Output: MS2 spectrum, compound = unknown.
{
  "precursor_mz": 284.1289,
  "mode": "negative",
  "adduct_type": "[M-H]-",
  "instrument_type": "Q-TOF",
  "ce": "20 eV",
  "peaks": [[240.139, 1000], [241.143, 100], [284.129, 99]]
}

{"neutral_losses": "CO2 (carbon dioxide) to 240.139", "formula": "C17H19NO3", "smiles": "CN(Cc1cc(C(=O)O)co1)CC1(c2ccccc2)CC1"}
